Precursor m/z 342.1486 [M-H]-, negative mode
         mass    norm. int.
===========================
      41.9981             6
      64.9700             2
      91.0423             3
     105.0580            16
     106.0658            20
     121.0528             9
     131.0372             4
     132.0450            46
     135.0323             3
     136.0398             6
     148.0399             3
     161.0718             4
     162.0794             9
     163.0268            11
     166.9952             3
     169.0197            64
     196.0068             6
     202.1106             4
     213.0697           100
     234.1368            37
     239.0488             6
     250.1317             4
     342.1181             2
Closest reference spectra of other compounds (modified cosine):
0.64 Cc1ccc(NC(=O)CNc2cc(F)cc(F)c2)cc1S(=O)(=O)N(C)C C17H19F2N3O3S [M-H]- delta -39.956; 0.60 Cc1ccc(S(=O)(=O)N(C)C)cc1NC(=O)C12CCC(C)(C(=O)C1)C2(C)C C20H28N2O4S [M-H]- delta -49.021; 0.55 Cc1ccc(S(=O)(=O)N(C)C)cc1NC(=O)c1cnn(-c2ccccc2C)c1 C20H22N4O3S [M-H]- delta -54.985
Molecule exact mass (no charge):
343.1566
From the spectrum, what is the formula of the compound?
C15H25N3O4S
Major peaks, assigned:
234.1368 C13H18N2O2-; 213.0697 C9H13N2O2S-; 169.0197 C7H7NO2S-; 132.0450 C8H6NO-; 106.0658 C7H8N-
What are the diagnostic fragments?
41.9981 = cyanate
Which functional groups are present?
methoxy, sulfonamide, urea, benzene ring
Structure, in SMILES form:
COCCCN(C)C(=O)Nc1ccc(S(=O)(=O)N(C)C)c(C)c1
Instrument:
Orbitrap ID-X
Which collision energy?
NCE 45%
